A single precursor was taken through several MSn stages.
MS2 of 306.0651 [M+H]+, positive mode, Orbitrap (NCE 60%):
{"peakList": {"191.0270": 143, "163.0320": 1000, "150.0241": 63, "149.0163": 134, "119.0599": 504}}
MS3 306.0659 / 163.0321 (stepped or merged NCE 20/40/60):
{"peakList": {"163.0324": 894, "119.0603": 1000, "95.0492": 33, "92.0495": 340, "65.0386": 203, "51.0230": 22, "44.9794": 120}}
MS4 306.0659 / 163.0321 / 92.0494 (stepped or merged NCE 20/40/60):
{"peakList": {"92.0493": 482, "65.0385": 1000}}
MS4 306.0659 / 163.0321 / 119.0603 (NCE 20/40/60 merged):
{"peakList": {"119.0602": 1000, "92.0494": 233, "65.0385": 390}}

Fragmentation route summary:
C12H12N5O3S+, minus C4H5N3O3 gives C8H7N2S+, minus CS gives C7H7N2+
Formula: C12H11N5O3S
Smiles: COc1nonc1NC(=O)CSc1nc2ccccc2[nH]1
